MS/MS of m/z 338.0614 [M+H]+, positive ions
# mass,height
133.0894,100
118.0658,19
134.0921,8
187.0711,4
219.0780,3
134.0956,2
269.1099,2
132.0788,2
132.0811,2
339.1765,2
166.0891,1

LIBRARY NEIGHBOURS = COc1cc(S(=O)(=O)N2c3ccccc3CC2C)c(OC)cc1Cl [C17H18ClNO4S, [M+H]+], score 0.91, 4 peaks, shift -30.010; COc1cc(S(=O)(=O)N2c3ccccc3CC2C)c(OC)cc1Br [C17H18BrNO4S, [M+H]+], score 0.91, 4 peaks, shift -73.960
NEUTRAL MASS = 337.0539
CANDIDATE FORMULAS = C16H16ClNO3S (+0.5 ppm), C12H14F2NO6P (+4.3 ppm), C17H11N3O3S (+6.0 ppm), C8H12ClF4N5O3 (-7.0 ppm), C16H13ClFNO4 (+7.1 ppm); 97 CHNOPSFCl formulas within 10 ppm
FORMULA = C16H16ClNO3S
FRAGMENTS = 133.0894 C9H11N+, 118.0658 C8H8N+
GROUPS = methoxy; aniline nitrogen; sulfonamide; benzene ring; aryl chloride
SMILES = COc1cc(S(=O)(=O)N2c3ccccc3CC2C)ccc1Cl
INSTRUMENT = Bruker timsTOF Pro 2
COLLISION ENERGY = 20 eV
CCS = 174.8
